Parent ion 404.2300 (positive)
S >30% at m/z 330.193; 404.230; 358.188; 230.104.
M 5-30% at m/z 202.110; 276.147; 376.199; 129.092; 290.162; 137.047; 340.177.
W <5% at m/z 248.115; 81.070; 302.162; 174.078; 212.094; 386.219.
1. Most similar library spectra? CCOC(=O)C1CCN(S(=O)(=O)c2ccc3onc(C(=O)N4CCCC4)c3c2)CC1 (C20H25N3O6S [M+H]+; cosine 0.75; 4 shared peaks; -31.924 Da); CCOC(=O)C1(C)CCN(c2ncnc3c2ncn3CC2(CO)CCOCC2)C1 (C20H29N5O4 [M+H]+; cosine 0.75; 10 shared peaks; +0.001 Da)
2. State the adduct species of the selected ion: [M+H]+
3. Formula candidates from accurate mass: C20H29N5O4 (+1.9 ppm), C15H30ClN9O2 (+4.0 ppm), C12H34ClN9O2S (-4.3 ppm), C17H33N5O4S (-6.5 ppm), C20H34FNO4S (+8.6 ppm); 63 CHNOPSFCl formulas within 10 ppm
4. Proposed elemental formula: C20H29N5O4
5. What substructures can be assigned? ester, alcohol, piperidine, imidazole, pyrimidine
6. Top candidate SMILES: CCOC(=O)C1CCCN(c2ncnc3c2ncn3CC(CO)C2CCOC2)C1
7. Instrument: Bruker timsTOF Pro 2
8. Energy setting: 40 eV
9. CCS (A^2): 200.4
